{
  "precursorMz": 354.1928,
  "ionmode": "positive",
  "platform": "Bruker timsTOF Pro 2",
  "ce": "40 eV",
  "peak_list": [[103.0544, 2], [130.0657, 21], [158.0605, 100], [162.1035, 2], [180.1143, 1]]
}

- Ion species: [M+H]+
- Formula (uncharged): C19H23N5O2
- Structure, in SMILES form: c1cc2ccn(C)c2cc1C(=O)NCC1CC(c2nncn2C)CC1O
